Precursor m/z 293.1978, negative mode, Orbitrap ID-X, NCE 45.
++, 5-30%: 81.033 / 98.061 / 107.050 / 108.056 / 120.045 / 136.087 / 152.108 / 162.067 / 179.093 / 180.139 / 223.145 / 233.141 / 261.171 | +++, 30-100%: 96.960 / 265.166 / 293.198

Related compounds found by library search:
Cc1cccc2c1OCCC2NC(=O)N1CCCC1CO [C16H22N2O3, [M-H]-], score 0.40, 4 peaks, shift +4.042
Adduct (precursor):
[M-H]-
What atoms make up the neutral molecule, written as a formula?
C15H26N4O2
Precursor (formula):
C15H25N4O2-
Annotate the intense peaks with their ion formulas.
265.166 C13H21N4O2-, 180.139 C11H18NO-, 98.061 C5H8NO-
What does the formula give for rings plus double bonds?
5
Top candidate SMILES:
CCC(CC)(CNC(=O)C1(Cc2cn[nH]n2)CCC1)OC
